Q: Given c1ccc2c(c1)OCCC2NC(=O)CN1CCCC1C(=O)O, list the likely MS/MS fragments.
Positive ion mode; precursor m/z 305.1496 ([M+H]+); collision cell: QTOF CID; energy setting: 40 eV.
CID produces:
**30-100%** 133.066 [C9H9O+], 105.070 [C8H9+]
**5-30%** 128.071 [C6H10NO2+], 127.087 [C6H11N2O+], 100.076 [C5H10NO+]
**0-5%** 103.055 [C8H7+], 77.039 [C6H5+], 79.055 [C6H7+], 82.066 [C5H8N+]
